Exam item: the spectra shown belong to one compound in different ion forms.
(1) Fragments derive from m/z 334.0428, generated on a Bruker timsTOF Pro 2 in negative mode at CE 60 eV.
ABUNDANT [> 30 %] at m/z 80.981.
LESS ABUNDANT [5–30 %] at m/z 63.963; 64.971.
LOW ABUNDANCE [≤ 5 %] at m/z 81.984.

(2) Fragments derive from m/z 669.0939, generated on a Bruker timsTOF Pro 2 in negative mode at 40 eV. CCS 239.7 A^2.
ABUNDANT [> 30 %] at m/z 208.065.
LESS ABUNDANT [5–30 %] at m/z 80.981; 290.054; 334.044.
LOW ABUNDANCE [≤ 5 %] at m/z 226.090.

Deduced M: 335.0501 from 334.0428 as [M-H]-, 335.0506 from 669.0939 as [2M-H]-.
What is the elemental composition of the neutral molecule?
C12H17NO6S2
Key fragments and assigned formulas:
from the [M-H]- precursor, 80.981 C4HS-; 64.971 HO2S-; 63.963 O2S-
Structure, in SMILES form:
c1sc(S(=O)(=O)N2CCOCC2CCOC)cc1C(=O)O
